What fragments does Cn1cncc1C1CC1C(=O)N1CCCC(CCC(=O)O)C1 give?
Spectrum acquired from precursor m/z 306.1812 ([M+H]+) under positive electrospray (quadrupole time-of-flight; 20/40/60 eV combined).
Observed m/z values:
Peak m/z	Relative intensity	annotation
80.050	8.3	C5H6N+
94.066	8.1	C6H8N+
96.079	4.1
107.061	12.2	C6H7N2+
121.076	28.2	C7H9N2+
131.061	2.7	C8H7N2+
149.071	23.7	C8H9N2O+
306.182	100.0	C16H24N3O3+
